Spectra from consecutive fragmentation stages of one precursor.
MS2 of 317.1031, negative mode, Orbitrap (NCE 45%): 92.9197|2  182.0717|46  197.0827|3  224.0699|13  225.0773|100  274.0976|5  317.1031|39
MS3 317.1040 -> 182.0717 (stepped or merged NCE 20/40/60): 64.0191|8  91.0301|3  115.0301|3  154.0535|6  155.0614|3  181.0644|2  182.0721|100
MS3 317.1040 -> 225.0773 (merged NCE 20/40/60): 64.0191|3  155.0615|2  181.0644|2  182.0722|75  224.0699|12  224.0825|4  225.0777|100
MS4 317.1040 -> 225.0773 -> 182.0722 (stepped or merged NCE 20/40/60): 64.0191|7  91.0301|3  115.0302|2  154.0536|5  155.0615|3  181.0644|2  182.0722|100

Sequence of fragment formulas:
C18H13N4O2- -(C7H5NO2)-> C11H8N3-
C18H13N4O2- -(C6H4O)-> C12H9N4O- -(CHNO)-> C11H8N3-
Precursor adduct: [M-H]-
MolecularFormula: C18H14N4O2
Structure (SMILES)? Nc1cccc(-c2cc3c(Oc4cccc(O)c4)ncnc3[nH]2)c1
